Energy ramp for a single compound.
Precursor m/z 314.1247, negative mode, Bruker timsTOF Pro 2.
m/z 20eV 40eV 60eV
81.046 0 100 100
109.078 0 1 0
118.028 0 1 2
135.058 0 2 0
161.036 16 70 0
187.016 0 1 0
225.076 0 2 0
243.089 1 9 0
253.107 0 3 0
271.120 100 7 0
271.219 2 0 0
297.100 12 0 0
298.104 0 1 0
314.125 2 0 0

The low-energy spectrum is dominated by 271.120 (C14H15N4O2-), the high-energy spectrum by 81.046 (C4H5N2-).
ADDUCT: [M-H]-
FORMULA: C15H17N5O3
SMILES: CCn1nc(C)cc1C(=O)Nc1cccc(C(=O)NC(N)=O)c1
